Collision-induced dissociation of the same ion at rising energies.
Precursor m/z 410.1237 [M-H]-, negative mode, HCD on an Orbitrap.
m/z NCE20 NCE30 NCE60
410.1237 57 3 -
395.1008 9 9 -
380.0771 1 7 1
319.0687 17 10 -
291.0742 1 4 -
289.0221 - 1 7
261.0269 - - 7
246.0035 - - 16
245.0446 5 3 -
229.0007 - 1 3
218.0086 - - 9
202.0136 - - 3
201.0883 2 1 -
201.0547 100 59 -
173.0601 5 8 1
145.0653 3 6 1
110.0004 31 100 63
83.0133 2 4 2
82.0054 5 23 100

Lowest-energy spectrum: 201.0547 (C12H9O3-) on top. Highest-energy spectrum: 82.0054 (C4H2O2-) on top.
Fragments: 319.0687 C15H13NO7-, 201.0547 C12H9O3-, 110.0004 C5H2O3-, 82.0054 C4H2O2-
Formula: C22H21NO7
Smiles: COc1cc(NC(=O)c2cc(=O)c(OCc3ccccc3)co2)cc(OC)c1OC
